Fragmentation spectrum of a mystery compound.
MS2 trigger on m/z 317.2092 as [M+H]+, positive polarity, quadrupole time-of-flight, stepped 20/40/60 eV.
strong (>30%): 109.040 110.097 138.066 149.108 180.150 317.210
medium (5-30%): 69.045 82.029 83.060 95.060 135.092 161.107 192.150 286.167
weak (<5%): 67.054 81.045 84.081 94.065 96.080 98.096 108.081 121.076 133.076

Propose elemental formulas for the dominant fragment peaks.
180.150 C10H18N3+; 149.108 C9H13N2+; 138.066 C6H8N3O+; 110.097 C7H12N+; 109.040 C5H5N2O+
Interpret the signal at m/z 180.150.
C10H18N3+
Which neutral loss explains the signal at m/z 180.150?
C6H7N3O
Formula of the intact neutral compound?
C16H24N6O
In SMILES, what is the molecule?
COc1ccnc(NCC2CCCN(C)C2c2ccnn2C)n1
